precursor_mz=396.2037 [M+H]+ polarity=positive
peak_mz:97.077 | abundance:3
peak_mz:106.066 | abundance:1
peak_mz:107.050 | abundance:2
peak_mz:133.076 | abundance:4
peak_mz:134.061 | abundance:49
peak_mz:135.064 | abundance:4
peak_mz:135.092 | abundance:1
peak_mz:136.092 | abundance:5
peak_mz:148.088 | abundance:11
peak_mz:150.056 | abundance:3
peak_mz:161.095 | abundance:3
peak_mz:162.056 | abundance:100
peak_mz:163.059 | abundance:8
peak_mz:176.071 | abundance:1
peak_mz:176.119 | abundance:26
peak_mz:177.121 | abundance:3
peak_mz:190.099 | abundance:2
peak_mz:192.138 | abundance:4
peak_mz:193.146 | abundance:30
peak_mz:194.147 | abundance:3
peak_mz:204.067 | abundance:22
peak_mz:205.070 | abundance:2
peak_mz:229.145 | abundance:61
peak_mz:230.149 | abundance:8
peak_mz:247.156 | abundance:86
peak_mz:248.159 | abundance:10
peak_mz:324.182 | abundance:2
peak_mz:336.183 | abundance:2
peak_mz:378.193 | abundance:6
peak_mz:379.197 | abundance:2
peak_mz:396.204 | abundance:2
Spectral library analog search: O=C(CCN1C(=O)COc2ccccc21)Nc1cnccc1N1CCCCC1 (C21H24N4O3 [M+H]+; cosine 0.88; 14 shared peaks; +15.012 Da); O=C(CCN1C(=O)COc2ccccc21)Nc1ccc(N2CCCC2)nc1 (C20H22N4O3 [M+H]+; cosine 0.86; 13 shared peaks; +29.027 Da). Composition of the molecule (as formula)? C21H25N5O3. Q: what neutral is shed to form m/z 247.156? C8H7NO2. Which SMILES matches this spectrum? CN1CCN(c2ccc(NC(=O)CCN3C(=O)COc4ccccc43)nc2)CC1. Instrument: Bruker timsTOF Pro 2. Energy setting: 40 eV. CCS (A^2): 201.2.
